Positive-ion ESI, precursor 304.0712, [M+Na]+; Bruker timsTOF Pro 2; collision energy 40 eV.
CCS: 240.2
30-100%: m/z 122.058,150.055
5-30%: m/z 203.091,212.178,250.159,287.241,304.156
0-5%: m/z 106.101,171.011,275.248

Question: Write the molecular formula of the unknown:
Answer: C14H16ClNO3
Question: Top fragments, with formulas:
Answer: 203.091 C10H14NNaO2+, 122.058 C5H9NNaO+
Question: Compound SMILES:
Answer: COC(=O)CN(C(=O)c1ccc(Cl)c(C)c1)C1CC1
